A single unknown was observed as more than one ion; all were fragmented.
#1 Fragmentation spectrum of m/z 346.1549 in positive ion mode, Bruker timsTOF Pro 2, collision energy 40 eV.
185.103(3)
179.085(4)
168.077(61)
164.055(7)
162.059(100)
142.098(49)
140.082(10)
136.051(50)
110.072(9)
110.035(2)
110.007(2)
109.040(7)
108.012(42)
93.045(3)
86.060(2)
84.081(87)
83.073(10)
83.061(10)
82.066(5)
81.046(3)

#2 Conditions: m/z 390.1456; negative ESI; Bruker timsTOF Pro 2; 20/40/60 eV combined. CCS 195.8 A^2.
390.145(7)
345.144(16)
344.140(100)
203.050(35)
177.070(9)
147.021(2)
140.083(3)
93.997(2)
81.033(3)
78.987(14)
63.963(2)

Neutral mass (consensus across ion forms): 345.1476 from 346.1549 as [M+H]+, 345.1474 from 390.1456 as [M+HCOO]-
formula	C13H23N5O4S
fragments	from the [M+HCOO]- precursor, 344.140 C13H22N5O4S-, 203.050 C7H11N2O3S-, 177.070 C6H13N2O2S-, 81.033 C5H5O-, 78.987 CH3O2S-
name	1-(1-methanesulfonylpiperidin-4-yl)-3-[1-(2-methoxyethyl)-1H-pyrazol-4-yl]urea
smiles	COCCn1cc(NC(=O)NC2CCN(S(C)(=O)=O)CC2)cn1
